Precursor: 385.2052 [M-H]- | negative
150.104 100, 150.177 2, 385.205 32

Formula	C21H27FN4O2
Precursor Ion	C21H26FN4O2-
Smiles	O1CCC(CNC(=O)N2CCCCC2c2cc[nH]n2)(c2ccc(F)cc2)CC1
Instrument	Bruker timsTOF Pro 2
Collision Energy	20 eV
Ccs	187.9
